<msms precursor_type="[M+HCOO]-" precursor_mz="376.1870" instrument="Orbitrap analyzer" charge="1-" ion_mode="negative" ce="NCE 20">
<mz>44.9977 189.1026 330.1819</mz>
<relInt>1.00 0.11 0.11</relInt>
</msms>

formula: C18H25N3O3
precursor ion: C19H26N3O5-
fragments: 330.1819 C18H24N3O3-, 189.1026 C11H13N2O-
smiles: O=C1CC(c2ccccc2)N(C(=O)NC2CCC(O)CC2)CCN1
